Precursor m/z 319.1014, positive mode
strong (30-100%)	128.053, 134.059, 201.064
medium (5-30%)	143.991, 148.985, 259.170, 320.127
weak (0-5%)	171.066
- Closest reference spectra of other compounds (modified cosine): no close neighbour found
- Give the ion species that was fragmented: [M+H]+
- Monoisotopic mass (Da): 318.0935
- Suggest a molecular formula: C17H16ClFN2O
- For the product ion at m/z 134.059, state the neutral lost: C9H9ClFN
- Hydrogen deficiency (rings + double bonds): 10
- Output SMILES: CC(Nc1ccc2c(c1)NC(=O)CC2)c1ccc(F)c(Cl)c1
- Annotated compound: 7-{[1-(3-chloro-4-fluorophenyl)ethyl]amino}-1,2,3,4-tetrahydroquinolin-2-one
- MS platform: Bruker timsTOF Pro 2
- Which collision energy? stepped 20/40/60 eV
- Collision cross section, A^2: 194.1
